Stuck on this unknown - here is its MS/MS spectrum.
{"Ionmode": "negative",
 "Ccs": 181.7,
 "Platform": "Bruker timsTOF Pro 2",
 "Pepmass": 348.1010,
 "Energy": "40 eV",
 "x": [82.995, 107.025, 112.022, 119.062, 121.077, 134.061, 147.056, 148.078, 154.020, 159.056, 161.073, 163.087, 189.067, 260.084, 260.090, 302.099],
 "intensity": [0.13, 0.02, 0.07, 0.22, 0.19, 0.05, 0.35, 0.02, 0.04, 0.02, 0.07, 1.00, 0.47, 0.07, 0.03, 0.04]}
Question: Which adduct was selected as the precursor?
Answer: [M+HCOO]-
Question: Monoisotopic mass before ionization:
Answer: 303.1041
Question: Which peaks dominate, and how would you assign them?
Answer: 189.067 C10H9N2O2-, 163.087 C9H11N2O-, 147.056 C8H7N2O-, 121.077 C7H9N2-, 119.062 C7H7N2-
Question: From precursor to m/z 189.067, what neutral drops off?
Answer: C6H9NO2S
Question: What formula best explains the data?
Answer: C15H17N3O2S
Question: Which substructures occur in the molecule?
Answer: amide, urea, benzene ring, thiophene
Question: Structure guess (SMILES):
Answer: CC(=O)Nc1cccc(CNC(=O)NCc2cccs2)c1
